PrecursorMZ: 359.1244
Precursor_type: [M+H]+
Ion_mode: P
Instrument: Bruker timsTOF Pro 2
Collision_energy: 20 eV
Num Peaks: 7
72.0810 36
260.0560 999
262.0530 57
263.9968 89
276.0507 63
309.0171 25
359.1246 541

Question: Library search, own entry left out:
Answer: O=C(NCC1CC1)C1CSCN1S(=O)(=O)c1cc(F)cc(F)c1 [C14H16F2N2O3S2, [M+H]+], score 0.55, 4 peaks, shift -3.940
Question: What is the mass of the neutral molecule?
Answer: 358.1163
Question: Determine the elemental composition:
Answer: C16H20F2N2O3S
Question: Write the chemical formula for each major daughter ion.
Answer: 276.0507 C11H12F2NO3S+; 260.0560 C11H12F2NO2S+; 72.0810 C4H10N+
Question: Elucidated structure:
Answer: O=C(C1CCCCN1S(=O)(=O)c1cc(F)ccc1F)N1CCCC1
Question: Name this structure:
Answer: 1-(2,5-difluorobenzenesulfonyl)-2-(pyrrolidine-1-carbonyl)piperidine
